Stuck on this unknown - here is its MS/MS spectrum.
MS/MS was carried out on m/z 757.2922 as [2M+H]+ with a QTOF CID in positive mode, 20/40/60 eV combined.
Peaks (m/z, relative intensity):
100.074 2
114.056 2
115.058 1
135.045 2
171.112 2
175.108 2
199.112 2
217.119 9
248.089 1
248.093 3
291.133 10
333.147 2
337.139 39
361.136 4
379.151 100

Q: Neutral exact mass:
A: 378.1427
Q: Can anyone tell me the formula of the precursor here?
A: C36H45N4O14+
Q: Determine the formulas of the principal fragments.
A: 379.151 C18H23N2O7+; 337.139 C16H21N2O6+; 291.133 C15H19N2O4+; 217.119 C9H17N2O4+
Q: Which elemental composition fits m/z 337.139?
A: C16H21N2O6+
Q: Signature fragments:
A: 100.074 = methylene-morpholinium
Q: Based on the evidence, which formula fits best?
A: C18H22N2O7
Q: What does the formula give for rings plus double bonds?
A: 9
Q: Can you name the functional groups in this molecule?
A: carboxylic acid; amide; benzene ring; morpholine
Q: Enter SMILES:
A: CC(=O)N(CC(=O)O)CC1CN(C(=O)Cc2ccc3c(c2)OCO3)CCO1
Q: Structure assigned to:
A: 2-[N-({4-[2-(1,3-dioxaindan-5-yl)acetyl]morpholin-2-yl}methyl)acetamido]acetic acid
